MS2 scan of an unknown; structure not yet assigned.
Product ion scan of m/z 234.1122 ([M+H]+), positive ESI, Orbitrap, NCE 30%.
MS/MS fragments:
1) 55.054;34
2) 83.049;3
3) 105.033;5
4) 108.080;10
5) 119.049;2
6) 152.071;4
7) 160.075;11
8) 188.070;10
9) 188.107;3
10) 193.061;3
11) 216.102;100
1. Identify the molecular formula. C13H15NO3
2. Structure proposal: c1(C)ccc(C(=O)O)cc1NC(=O)C1CCC1
